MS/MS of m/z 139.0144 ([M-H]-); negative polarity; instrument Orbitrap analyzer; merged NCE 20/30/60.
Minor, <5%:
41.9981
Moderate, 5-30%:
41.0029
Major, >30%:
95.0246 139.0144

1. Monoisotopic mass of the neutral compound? 140.0222
2. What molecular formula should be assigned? C5H4N2O3
3. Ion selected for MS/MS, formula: C5H3N2O3-
4. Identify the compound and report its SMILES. O=C(O)c1cnc[nH]c1=O
